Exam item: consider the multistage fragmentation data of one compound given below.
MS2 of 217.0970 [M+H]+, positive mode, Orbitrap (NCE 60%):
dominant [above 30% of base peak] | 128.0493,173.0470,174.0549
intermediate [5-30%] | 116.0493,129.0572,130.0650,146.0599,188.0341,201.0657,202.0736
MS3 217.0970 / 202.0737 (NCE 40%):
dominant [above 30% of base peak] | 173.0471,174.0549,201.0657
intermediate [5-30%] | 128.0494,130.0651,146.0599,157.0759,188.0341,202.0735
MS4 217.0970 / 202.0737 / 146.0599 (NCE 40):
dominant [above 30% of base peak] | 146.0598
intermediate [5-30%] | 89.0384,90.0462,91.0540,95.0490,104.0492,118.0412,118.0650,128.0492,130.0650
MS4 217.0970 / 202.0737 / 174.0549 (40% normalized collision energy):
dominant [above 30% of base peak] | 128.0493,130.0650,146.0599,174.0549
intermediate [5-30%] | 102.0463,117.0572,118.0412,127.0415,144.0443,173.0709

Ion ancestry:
C12H13N2O2+, minus CH3 gives C11H10N2O2+, minus C2H2NO gives C9H8NO+
C12H13N2O2+, minus CH3 gives C11H10N2O2+, minus CH2N gives C10H8NO2+
Formula: C12H12N2O2
Smiles: CN(C)c1cc(C(=O)O)c2ccccc2n1
